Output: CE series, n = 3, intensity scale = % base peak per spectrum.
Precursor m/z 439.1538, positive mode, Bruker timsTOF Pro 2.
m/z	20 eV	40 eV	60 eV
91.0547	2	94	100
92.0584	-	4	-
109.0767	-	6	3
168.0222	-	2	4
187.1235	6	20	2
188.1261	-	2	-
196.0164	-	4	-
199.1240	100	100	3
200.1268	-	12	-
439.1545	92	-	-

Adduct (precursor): [M+H]+. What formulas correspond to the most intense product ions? 187.1235 C12H15N2+, 91.0547 C7H7+. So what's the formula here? C23H23ClN4O3. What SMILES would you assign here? Cc1nn(Cc2ccccc2)c(C)c1CNC(=O)CN1C(=O)COc2ccc(Cl)cc21.
